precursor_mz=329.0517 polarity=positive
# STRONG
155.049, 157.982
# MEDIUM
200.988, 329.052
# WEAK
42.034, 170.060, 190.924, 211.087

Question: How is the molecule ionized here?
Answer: [M+H]+
Question: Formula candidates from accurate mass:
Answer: C20H6F2N2O (-1.2 ppm), C17H13ClN2OS (+2.2 ppm), C9H17ClF3O5P (-3.0 ppm), C11H9FN4O7 (-3.4 ppm), C9H8F4N4O5 (+4.1 ppm); 56 CHNOPSFCl formulas within 5 ppm
Question: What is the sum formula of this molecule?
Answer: C17H13ClN2OS
Question: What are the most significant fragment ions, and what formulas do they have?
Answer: 200.988 C7H6ClN2OS+; 170.060 C11H8NO+; 157.982 C6H5ClNS+; 155.049 C11H7O+
Question: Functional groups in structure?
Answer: amide; benzene ring; thiophene; aryl chloride
Question: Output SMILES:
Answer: CC(=NNC(=O)c1cccc2ccccc12)c1ccc(Cl)s1
Question: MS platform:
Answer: Orbitrap ID-X
Question: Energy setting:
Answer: 30% (normalized)
